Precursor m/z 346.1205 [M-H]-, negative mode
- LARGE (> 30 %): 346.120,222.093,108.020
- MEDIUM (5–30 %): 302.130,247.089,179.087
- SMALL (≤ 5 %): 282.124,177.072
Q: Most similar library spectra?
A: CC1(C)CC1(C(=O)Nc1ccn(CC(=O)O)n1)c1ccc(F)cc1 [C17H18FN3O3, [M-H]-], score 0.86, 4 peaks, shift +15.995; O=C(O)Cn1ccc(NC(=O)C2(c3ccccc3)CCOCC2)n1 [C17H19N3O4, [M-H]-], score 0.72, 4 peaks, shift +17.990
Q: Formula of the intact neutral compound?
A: C17H18FN3O4
Q: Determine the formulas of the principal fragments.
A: 302.130 C16H17FN3O2-; 282.124 C16H16N3O2-; 222.093 C12H13FNO2-; 108.020 C4H2N3O-
Q: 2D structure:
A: O=C(O)Cn1ccc(NC(=O)C2(c3ccc(F)cc3)CCOCC2)n1
Q: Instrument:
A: Bruker timsTOF Pro 2
Q: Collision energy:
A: stepped 20/40/60 eV
Q: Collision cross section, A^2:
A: 179.9
